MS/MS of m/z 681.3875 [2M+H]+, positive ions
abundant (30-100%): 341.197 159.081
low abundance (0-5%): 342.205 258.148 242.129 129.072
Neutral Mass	340.1899
Formula	C19H24N4O2
Fragments	341.197 C19H25N4O2+; 258.148 C16H20NO2+; 159.081 C11H11O+
Smiles	COC1CC(c2nncn2C)N(C(=O)c2ccc3c(c2)CCCC3)C1
Instrument	Bruker timsTOF Pro 2
Collision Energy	60 eV
Ccs	253.7
